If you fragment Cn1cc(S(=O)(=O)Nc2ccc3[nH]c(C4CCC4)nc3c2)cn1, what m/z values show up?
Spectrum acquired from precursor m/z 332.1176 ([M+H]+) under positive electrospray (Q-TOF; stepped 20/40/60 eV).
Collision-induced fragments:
159.080  100, 332.118  59 = C15H18N5O2S+, 132.069  17 = C8H8N2+, 304.086  16 = C13H14N5O2S+, 187.111  11, 158.072  9 = C9H8N3+, 79.042  3
Ion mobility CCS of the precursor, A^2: 185.9
